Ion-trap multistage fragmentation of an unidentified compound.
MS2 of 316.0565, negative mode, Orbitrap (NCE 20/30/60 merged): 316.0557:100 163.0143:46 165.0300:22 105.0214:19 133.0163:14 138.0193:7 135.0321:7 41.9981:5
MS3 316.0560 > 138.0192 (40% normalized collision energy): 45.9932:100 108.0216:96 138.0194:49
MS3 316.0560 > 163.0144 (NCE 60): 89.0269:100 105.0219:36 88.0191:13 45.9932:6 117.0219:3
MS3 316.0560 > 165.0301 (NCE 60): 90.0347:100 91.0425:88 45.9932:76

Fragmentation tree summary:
C14H10N3O6- -(C8H6N2O3)-> C6H4NO3-
C14H10N3O6- -(C7H7NO3)-> C7H3N2O3-
C14H10N3O6- -(C7H5NO3)-> C7H5N2O3-
1. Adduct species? [M-H]-
2. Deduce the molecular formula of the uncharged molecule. C14H11N3O6
3. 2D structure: O=C(NN=Cc1ccc(O)c([N+](=O)[O-])c1)c1cc(O)cc(O)c1
4. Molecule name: Neuraminidase-IN-1
